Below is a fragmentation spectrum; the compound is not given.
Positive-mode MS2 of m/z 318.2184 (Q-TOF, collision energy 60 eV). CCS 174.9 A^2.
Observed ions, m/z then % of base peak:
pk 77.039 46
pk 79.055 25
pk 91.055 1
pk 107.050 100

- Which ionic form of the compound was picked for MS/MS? [M+H]+
- Which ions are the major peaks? 107.050 C7H7O+, 79.055 C6H7+, 77.039 C6H5+
- If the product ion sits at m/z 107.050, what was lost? C11H21N3O
- Which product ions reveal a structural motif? 77.039 = phenyl
- Which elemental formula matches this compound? C18H27N3O2
- Substructures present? tertiary amine, urea, benzene ring, piperidine
- Annotated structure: C(c1ccccc1OC1CCCC1)N1CCC(NC(N)=O)CC1
